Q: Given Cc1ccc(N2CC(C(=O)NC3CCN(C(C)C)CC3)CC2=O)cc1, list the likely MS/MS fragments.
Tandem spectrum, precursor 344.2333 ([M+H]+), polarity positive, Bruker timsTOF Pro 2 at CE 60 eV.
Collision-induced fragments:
S [over 30%]: 120.081
M [5 to 30%]: 84.081 / 91.055 / 93.070 / 126.129
W [up to 5%]: 77.039 / 82.066 / 118.066 / 131.073 / 138.055 / 174.093
Ion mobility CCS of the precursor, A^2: 186.4
